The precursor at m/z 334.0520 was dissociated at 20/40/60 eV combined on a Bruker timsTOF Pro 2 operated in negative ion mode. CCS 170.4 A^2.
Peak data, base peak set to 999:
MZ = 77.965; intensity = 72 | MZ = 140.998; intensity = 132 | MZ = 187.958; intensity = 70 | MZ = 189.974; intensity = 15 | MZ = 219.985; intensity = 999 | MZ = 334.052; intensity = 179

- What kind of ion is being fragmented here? [M-H]-
- What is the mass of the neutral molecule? 335.0594
- Precursor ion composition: C13H17ClNO5S-
- List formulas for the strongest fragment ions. 219.985 C7H7ClNO3S-; 187.958 C6H3ClNO2S-; 77.965 NO2S-
- Any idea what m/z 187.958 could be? C6H3ClNO2S-
- Which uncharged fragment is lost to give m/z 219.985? C6H10O2
- Molecular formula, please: C13H18ClNO5S
- DBE: 5
- What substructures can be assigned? carboxylic acid, methoxy, sulfonamide, benzene ring, aryl chloride
- Give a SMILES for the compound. COc1cc(Cl)ccc1S(=O)(=O)NCC(C(=O)O)C(C)C
